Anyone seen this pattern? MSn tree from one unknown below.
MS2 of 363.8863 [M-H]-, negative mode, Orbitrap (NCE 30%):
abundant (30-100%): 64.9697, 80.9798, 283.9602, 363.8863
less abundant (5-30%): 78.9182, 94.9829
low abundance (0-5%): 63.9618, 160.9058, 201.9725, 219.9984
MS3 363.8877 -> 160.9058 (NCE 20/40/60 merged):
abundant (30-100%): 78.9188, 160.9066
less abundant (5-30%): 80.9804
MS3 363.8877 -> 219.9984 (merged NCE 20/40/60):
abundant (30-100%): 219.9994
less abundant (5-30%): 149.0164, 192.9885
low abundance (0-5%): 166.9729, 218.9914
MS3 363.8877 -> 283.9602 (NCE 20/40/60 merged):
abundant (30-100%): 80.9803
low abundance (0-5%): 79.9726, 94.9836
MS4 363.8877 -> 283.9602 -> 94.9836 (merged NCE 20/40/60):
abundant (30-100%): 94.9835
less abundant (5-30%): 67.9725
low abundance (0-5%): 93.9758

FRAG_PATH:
C11H8BrClNO2S2- -(C7H6ClNO2S)-> C4H2BrS-
C11H8BrClNO2S2- -(BrH)-> C11H7ClNO2S2-
What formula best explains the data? C11H9BrClNO2S2. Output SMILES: O=S(=O)(NCc1ccc(Cl)cc1)c1ccc(Br)s1.
